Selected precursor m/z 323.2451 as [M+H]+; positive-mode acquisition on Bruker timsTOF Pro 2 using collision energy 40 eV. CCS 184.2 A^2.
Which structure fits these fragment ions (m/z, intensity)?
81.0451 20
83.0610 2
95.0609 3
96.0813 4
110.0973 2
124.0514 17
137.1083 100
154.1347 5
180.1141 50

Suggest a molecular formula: C17H30N4O2
What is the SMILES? CC(C)Cn1ccnc1CNC(=O)NCC1(O)CCCCCC1
